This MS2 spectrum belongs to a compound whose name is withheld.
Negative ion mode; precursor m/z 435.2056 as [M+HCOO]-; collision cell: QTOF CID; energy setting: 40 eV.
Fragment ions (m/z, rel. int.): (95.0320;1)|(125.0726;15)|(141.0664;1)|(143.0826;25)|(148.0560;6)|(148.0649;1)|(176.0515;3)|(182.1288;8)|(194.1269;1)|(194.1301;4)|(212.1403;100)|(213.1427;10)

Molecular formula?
C20H27FN4O3
Report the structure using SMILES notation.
O=C(CN1CCOCC1)N1CCN(C(=O)NC2CCc3c(F)cccc32)CC1
